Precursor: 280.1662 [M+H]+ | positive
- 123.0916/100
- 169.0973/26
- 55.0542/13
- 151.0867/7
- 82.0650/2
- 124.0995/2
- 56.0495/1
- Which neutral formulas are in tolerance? C11H22FN3O4 (-1.8 ppm), C14H21N3O3 (+2.3 ppm), C12H23F2N3S (+3.0 ppm), C12H26NO4P (-3.7 ppm), C13H26ClNO3 (-4.3 ppm)
- What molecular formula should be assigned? C14H21N3O3
- SMILES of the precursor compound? C(=O)(O)CN(CC1CC1)C(=O)Cc1c(C)nn(C)c1C
- Record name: 2-[N-(cyclopropylmethyl)-2-(1,3,5-trimethyl-1H-pyrazol-4-yl)acetamido]acetic acid
- Instrument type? Orbitrap ID-X
- Collision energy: NCE 45
